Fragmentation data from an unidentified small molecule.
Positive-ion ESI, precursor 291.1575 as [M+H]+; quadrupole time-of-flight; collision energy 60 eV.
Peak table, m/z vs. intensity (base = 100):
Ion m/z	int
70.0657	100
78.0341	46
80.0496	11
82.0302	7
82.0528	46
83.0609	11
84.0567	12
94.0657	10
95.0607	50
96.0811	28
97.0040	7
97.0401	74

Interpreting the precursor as [M+H]+ gives M = 291.1575 - 1.0073, i.e. 290.1502 Da.
Q: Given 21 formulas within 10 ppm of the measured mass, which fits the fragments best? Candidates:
C10H19FN6O3 -0.1 ppm, 100%
C11H23N4O3P -1.9 ppm, 100%
C13H18N6O2 +3.8 ppm, 100%
C10H22N6O2S -7.8 ppm, 100%
C12H22N2O6 +8.4 ppm, 87%
Tie-break: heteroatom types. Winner C13H18N6O2 (+3.8 ppm, RDBE 8); runner-up C10H19FN6O3 needs more element kinds.
Explained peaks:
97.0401 C4H5N2O+, loss of C9H14N4O
96.0811 C6H10N+, loss of C7H9N5O2
95.0607 C5H7N2+, loss of C8H12N4O2
84.0567 C3H6N3+, loss of C10H13N3O2
83.0609 C4H7N2+, loss of C9H12N4O2
82.0528 C4H6N2+, loss of C9H13N4O2
80.0496 C5H6N+, loss of C8H13N5O2
78.0341 C5H4N+, loss of C8H15N5O2
70.0657 C4H8N+, loss of C9H11N5O2; pyrrolinium (proline/pyrrolidine immonium)
Result: 1-[2-(5-ethyl-1,2,4-oxadiazol-3-yl)pyrrolidin-1-yl]-3-(1H-1,2,3-triazol-1-yl)propan-1-one | C13H18N6O2 | CCc1nc(C2CCCN2C(=O)CCn2ccnn2)no1
